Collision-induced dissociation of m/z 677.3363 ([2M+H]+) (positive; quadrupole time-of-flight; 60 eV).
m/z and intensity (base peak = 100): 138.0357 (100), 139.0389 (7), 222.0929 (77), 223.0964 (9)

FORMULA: C17H23FN2O4
PRECURSOR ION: C34H47F2N4O8+
FRAGMENTS: 222.0929 C12H13FNO2+
RDBE: 7
SMILES: CC(C)CC(=O)Nc1ccc(C(=O)NC(C(=O)O)C(C)C)cc1F
